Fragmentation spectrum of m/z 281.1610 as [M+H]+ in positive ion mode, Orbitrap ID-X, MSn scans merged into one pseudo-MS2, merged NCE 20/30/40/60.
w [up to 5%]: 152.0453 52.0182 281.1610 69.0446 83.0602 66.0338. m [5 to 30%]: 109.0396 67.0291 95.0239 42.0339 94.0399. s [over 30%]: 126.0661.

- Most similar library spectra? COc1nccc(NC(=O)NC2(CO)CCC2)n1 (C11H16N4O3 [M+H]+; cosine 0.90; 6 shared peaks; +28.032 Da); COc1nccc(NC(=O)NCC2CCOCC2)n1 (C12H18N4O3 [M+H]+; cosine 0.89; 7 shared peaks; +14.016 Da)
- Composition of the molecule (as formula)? C13H20N4O3
- Proposed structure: COc1nccc(NC(=O)NC2CCOC(C)(C)C2)n1
- Proposed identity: 1-(2,2-dimethyloxan-4-yl)-3-(2-methoxypyrimidin-4-yl)urea
